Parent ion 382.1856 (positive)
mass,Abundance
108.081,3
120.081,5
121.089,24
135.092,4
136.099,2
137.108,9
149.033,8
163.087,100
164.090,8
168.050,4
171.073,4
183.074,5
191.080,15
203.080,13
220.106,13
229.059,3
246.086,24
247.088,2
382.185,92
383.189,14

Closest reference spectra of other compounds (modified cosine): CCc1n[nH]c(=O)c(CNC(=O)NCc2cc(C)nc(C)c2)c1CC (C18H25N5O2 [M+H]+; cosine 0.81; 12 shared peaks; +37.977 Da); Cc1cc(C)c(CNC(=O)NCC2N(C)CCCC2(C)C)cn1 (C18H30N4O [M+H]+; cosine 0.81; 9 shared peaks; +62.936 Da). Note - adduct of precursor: [M+H]+. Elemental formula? C18H22F3N5O. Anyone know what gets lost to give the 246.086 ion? C8H12N2. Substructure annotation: urea; pyridine; piperidine; imidazole; trifluoromethyl. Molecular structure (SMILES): Cc1cc(CNC(=O)N2CCCC(c3ncc(C(F)(F)F)[nH]3)C2)cc(C)n1. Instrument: Bruker timsTOF Pro 2. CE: stepped 20/40/60 eV. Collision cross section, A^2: 184.9.
